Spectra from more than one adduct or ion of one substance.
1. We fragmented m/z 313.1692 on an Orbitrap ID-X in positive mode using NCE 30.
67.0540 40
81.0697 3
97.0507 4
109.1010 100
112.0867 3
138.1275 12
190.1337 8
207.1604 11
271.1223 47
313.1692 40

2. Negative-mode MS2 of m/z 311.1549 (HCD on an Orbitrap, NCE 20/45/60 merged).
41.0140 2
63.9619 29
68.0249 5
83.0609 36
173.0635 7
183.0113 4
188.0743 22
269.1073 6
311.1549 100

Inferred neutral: 312.1619 from 313.1692 as [M+H]+; 312.1622 from 311.1549 as [M-H]-
FORMULA	C14H24N4O2S
FRAGMENTS	from the [M-H]- precursor, 269.1073 C11H17N4O2S-; 188.0743 C8H14NO2S-; 173.0635 C8H13O2S-; 68.0249 C2H2N3-; 63.9619 O2S-
SMILES	CC(C)n1ncnc1CNS(=O)(=O)CC12CCC(CC1)C2
